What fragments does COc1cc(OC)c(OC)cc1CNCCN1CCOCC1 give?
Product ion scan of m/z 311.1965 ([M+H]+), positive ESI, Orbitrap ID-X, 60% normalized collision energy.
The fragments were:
strong (>30%): 136.0519 151.0753 181.0860
medium (5-30%): 78.0463 91.0542 107.0491 108.0569 121.0284
weak (<5%): 65.0386 79.0541 80.0620 122.0726 138.0675 153.0910
